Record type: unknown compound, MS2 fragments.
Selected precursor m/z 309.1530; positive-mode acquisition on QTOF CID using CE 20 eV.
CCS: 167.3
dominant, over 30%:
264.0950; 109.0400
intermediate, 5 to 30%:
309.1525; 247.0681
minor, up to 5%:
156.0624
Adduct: [M+H]+
Formula: C15H18F2N4O
Groups: amide, tertiary amine, benzene ring, pyrazole, aryl fluoride
Smiles: c1(C(=O)NCC(c2c(F)cccc2F)N(C)C)cc(C)n[nH]1
